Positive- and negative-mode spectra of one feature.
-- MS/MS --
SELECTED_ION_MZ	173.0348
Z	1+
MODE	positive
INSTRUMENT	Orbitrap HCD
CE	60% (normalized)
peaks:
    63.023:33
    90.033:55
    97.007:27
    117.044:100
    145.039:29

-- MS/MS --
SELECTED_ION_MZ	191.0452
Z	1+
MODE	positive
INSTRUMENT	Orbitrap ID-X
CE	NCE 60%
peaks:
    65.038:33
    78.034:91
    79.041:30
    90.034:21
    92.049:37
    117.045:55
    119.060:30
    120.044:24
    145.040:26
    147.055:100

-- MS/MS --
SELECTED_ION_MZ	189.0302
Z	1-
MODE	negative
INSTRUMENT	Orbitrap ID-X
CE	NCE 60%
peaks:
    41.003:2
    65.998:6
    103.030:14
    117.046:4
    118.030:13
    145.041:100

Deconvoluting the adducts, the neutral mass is 190.0381 from 173.0348 as [M+H-H2O]+, 190.0379 from 191.0452 as [M+H]+, 190.0375 from 189.0302 as [M-H]-.
- Molecular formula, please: C9H6N2O3
- For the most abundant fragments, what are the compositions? from the [M+H]+ precursor, 147.055 C8H7N2O+; 145.040 C8H5N2O+; 119.060 C7H7N2+; 117.045 C7H5N2+
- Name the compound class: Organoheterocyclic compounds / Diazanaphthalenes
- Compound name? 4-HYDROXY-1,6-NAPHTHYRIDINE-3-CARBOXYLIC ACID
- Annotation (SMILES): O=C(O)c1c[nH]c2ccncc2c1=O
